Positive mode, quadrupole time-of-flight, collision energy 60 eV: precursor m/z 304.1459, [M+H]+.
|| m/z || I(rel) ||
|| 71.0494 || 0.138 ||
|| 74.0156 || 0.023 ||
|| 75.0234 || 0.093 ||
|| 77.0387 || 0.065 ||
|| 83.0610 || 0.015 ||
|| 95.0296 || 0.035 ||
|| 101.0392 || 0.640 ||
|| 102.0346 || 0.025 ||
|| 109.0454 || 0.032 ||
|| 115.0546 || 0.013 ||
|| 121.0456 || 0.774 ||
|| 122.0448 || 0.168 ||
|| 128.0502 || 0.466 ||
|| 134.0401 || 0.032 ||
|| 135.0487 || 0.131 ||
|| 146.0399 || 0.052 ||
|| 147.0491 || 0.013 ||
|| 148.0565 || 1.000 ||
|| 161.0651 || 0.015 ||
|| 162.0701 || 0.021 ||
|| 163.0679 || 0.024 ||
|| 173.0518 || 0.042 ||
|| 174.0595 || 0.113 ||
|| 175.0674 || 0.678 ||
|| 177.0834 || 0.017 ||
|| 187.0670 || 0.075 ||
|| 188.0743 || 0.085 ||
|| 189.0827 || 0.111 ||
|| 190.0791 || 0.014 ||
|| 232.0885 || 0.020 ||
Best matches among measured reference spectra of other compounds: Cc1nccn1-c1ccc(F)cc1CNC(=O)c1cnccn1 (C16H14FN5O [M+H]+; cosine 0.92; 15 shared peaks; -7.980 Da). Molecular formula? C16H18FN3O2. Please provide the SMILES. Cc1nccn1-c1ccc(F)cc1CNC(=O)C1CCCO1.
